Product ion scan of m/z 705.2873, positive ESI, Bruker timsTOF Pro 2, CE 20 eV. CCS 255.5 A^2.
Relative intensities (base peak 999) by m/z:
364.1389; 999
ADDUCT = [2M+Na]+
FORMULA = C17H19N5O3
FRAGMENTS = 364.1389 C17H19N5NaO3+
